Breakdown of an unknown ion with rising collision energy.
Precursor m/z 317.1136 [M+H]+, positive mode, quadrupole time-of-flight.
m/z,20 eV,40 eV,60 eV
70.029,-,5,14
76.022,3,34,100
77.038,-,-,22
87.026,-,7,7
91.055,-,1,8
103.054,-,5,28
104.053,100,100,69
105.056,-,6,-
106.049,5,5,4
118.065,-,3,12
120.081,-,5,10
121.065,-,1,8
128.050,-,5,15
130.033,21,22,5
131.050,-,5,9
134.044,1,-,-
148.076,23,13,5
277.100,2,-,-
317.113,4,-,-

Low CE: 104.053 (C4H10NS+) most intense. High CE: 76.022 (C2H6NS+) most intense.
Key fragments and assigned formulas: 128.050 C9H6N+, 118.065 C8H8N+, 104.053 C4H10NS+, 103.054 C8H7+, 77.038 C6H5+, 76.022 C2H6NS+, 70.029 C3H4NO+. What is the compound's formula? C14H18F2N2O2S. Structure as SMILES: O=C(NCCc1ccccc1OC(F)F)N1CCSCC1.
